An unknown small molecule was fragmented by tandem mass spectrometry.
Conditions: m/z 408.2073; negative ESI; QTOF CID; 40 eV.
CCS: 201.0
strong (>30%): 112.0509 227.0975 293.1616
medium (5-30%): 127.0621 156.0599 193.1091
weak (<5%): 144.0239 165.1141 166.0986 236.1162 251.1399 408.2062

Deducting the [M-H]- adduct from the precursor gives 408.2073 + 1.0073 = 409.2146 Da.
Accurate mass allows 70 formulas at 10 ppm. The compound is C19H31N5O3S (-0.5 ppm, 7 rings plus double bonds).
Going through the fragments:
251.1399 C13H19N2O3-, loss of C6H11N3S
227.0975 C9H15N4OS-, loss of C10H15NO2
156.0599 C6H10N3S-, loss of C13H20N2O3
Annotated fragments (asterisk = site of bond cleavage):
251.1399 *C(=O)CN(C)C(=O)CCC1CCN(C(C)=O)CC1
227.0975 *N(C)CC(=O)Nc1nnc(CC(C)C)s1
156.0599 *Nc1nnc(CC(C)C)s1
Structure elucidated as CC(=O)N1CCC(CCC(=O)N(C)CC(=O)Nc2nnc(CC(C)C)s2)CC1; its formula is C19H31N5O3S.
